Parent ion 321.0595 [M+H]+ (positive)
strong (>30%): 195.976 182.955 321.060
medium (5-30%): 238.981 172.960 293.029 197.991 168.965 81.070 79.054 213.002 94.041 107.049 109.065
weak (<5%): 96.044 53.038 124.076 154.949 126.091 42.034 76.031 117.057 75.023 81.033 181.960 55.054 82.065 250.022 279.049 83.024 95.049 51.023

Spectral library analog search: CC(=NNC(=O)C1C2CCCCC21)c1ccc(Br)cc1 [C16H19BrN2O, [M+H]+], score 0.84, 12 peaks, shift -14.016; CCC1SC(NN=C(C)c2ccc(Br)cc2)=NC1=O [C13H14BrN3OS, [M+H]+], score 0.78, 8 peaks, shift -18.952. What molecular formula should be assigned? C15H17BrN2O. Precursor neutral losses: C2H4 (ethylene) to 293.029. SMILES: CC(=NNC(=O)C1CC12CCC2)c1ccc(Br)cc1. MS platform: Orbitrap ID-X. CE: merged NCE 20/30/60.
